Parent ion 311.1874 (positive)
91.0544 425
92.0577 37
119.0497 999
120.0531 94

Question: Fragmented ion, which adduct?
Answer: [M+H]+
Question: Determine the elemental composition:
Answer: C18H22N4O
Question: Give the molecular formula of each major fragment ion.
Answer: 119.0497 C8H7O+; 91.0544 C7H7+
Question: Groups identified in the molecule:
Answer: amide; benzene ring
Question: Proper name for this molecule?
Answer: 1-(2-methylbenzoyl)-4-(6-methylpyridazin-3-yl)-1,4-diazepane
Question: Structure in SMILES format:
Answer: Cc1ccc(N2CCCN(C(=O)c3ccccc3C)CC2)nn1
Question: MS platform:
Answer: Bruker timsTOF Pro 2
Question: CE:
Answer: 40 eV
Question: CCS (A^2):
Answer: 168.4
